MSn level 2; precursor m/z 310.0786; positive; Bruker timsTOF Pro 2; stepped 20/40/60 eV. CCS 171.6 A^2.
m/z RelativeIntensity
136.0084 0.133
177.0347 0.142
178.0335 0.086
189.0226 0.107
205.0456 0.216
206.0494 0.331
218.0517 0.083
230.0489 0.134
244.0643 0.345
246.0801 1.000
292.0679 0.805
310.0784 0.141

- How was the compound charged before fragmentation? [M+H]+
- Suggest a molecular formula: C14H16ClN3OS
- Exercise: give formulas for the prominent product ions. 292.0679 C14H15ClN3S+; 246.0801 C13H13ClN3+; 244.0643 C13H11ClN3+; 230.0489 C12H9ClN3+; 206.0494 C10H9ClN3+; 189.0226 C10H6ClN2+
- Enter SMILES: CC(CS(C)=O)Nc1ccc(-c2ccccc2Cl)nn1
- What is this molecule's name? 6-(2-chlorophenyl)-N-(1-methanesulfinylpropan-2-yl)pyridazin-3-amine
